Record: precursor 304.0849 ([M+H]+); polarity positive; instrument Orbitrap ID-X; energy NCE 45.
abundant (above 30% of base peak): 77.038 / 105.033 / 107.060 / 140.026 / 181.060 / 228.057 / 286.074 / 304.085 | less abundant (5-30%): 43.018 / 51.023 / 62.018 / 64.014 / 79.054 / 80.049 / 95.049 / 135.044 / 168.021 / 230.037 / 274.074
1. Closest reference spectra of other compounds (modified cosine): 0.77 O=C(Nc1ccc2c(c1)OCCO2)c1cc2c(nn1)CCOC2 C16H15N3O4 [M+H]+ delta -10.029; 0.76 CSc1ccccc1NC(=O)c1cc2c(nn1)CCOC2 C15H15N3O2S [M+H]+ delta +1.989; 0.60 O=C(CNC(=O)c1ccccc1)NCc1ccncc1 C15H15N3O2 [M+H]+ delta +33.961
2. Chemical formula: C15H14ClN3O2
3. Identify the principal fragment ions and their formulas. 286.074 C15H13ClN3O+, 140.026 C7H7ClN+, 77.038 C6H5+
4. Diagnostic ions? 77.038 = phenyl
5. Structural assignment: Cc1ccc(NC(=O)c2cc3c(nn2)CCOC3)c(Cl)c1
6. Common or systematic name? N-(2-chloro-4-methylphenyl)-5H,7H,8H-pyrano[4,3-c]pyridazine-3-carboxamide
